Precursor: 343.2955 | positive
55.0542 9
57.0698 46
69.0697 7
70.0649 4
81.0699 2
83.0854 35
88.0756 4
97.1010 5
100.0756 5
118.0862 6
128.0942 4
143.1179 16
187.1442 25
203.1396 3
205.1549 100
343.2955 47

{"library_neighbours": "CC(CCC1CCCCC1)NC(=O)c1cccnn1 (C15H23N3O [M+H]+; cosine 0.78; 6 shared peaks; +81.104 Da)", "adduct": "[M+H]+", "neutral_mass": "342.2882", "candidate_formulas": "C19H38N2O3 (-0.1 ppm)", "formula": "C19H38N2O3", "smiles": "CC(C)(C)C1CCC(OCC(O)CN2CCN(CCO)CC2)CC1", "instrument": "Orbitrap ID-X", "collision_energy": "45% (normalized)"}
